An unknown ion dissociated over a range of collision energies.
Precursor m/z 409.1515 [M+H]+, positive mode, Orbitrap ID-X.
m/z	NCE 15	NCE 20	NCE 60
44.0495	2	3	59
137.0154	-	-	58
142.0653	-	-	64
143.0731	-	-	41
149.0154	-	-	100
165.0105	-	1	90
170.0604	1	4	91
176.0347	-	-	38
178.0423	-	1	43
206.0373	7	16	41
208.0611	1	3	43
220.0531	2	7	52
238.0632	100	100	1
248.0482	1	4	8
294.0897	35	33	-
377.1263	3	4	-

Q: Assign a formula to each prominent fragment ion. 294.0897 C15H17ClNO3+, 238.0632 C12H13ClNO2+, 220.0531 C12H11ClNO+, 208.0611 C10H10NO4+, 206.0373 C11H9ClNO+, 178.0423 C10H9ClN+, 170.0604 C11H8NO+, 143.0731 C10H9N+
Elemental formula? C20H25ClN2O5
Elucidated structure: CCOC(=O)C1=C(COCCN)NC(C)=C(C(=O)OC)C1c1ccccc1Cl
Structure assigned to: Levamlodipine
